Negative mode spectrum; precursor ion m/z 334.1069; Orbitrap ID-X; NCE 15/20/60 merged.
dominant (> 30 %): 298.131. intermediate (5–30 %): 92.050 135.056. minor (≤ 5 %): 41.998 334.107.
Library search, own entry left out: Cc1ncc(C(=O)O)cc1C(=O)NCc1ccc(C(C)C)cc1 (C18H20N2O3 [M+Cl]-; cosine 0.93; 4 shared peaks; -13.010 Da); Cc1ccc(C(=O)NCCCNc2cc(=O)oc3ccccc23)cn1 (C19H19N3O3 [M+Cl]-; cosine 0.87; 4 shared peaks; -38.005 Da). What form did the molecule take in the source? [M+Cl]-. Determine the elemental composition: C15H17N5O2. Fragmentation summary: 298.131 C15H16N5O2-; 135.056 C7H7N2O-; 92.050 C6H6N-. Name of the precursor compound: N-(4-carbamoylphenyl)-1-methyl-4,5,6,7-tetrahydro-1H-1,2,3-benzotriazole-6-carboxamide. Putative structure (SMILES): Cn1nnc2c1CC(C(=O)Nc1ccc(C(N)=O)cc1)CC2.
